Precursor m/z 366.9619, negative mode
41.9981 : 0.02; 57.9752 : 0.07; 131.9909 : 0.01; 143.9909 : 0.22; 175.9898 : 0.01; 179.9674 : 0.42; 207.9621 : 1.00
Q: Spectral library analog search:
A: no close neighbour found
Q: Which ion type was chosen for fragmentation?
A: [M-H]-
Q: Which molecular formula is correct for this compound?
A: C14H9ClN2O4S2
Q: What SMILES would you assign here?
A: O=C(O)CCn1c(O)c(C2=c3cc(Cl)ccc3=NC2=O)sc1=S
Q: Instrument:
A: Orbitrap ID-X
Q: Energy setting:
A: 60% (normalized)
